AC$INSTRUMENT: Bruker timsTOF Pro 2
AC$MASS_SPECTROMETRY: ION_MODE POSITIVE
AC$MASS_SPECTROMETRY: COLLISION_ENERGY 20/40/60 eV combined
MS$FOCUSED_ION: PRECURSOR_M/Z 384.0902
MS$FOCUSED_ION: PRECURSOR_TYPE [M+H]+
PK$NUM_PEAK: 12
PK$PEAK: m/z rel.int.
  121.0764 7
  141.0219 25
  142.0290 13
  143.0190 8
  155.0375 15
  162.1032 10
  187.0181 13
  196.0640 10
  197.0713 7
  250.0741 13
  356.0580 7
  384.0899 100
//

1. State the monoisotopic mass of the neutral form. 383.0819
2. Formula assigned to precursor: C15H19ClN5O3S+
3. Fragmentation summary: 196.0640 C9H11ClN3+, 155.0375 C7H8ClN2+, 141.0219 C6H6ClN2+
4. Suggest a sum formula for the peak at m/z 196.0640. C9H11ClN3+
5. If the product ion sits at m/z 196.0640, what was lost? C6H8N2O3S
6. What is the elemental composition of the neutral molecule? C15H18ClN5O3S
7. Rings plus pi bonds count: 9
8. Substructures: aniline nitrogen; sulfonamide; pyridine; piperazine; pyrazole; aryl chloride
9. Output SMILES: c1(Cl)cnccc1N1CCN(S(=O)(=O)c2cnn3c2OCCC3)CC1
